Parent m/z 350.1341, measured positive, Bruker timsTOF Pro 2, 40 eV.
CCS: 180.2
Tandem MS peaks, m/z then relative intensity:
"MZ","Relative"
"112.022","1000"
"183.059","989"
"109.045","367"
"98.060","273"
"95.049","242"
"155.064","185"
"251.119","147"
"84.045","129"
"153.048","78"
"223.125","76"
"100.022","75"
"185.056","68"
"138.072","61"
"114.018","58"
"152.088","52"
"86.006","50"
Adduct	[M+H]+
Neutral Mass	349.1260
Formula	C17H20FN3O2S
Smiles	CN(Cc1cccc(F)c1)C(=O)CN1CCOC(c2nccs2)C1
